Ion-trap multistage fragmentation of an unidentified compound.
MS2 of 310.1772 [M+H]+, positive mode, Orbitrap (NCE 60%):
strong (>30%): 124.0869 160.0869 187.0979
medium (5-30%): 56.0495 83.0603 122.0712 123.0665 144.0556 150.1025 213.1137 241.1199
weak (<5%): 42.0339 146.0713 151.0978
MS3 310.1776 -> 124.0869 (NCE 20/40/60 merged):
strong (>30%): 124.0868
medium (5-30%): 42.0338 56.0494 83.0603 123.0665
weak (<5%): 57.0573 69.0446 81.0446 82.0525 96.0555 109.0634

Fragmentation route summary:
C16H20N7+ -(C10H10N4)-> C6H10N3+
formula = C16H19N7
smiles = Cc1nc(N2CCN(c3nccn3C)CC2)c2ccncc2n1
